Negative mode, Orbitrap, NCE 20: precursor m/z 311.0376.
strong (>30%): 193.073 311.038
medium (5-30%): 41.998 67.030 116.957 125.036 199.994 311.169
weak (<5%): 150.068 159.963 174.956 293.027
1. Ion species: [M-H]-
2. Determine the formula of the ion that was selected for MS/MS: C12H12ClN4O2S-
3. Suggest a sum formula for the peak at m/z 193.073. C8H9N4O2-
4. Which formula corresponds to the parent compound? C12H13ClN4O2S
5. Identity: 2-[(4-chlorothiophen-3-yl)formamido]-2-methyl-3-(1H-pyrazol-1-yl)propanamide
6. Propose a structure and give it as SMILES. CC(Cn1cccn1)(NC(=O)c1cscc1Cl)C(N)=O
